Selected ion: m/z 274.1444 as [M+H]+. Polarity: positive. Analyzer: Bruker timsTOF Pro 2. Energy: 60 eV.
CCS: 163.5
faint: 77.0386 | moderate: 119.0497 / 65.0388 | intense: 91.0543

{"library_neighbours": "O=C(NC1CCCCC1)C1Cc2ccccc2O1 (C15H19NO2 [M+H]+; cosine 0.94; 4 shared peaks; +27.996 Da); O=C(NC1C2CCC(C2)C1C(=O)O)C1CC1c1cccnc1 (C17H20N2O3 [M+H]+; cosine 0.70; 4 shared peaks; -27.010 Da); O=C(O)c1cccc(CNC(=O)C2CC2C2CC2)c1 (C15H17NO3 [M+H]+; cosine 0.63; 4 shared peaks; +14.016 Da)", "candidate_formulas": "C9H19N7OS (-0.2 ppm), C13H20FNO4 (-1.9 ppm), C7H21FN5O3P (+1.9 ppm), C16H19NO3 (+2.3 ppm), C14H21F2NS (+3.1 ppm); 13 CHNOPSFCl formulas within 10 ppm", "formula": "C16H19NO3", "fragments": "119.0497 C8H7O+, 91.0543 C7H7+, 77.0386 C6H5+, 65.0388 C5H5+", "diagnostic_ions": "77.0386 = phenyl", "rdbe": "8", "smiles": "Cc1ccccc1C(=O)N1CCC2(CC1)CC2C(=O)O"}
